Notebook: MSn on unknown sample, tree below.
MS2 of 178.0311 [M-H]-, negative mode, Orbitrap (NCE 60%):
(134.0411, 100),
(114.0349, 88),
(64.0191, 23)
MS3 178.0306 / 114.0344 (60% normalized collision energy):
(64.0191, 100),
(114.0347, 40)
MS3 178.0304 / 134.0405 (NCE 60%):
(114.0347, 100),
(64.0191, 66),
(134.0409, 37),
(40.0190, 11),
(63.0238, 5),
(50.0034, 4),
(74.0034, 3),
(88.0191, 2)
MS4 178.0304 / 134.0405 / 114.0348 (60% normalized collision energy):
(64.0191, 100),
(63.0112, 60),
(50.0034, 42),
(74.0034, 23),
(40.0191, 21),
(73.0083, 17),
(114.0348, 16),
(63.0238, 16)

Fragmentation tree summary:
C9H5FNO2-, minus CHFO2 gives C8H4N-
C9H5FNO2-, minus CO2 gives C8H5FN-, minus FH gives C8H4N-
Based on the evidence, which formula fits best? C9H6FNO2
Title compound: 6-Fluoroindole-2-carboxylic acid
Write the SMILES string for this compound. O=C(O)c1cc2ccc(F)cc2[nH]1
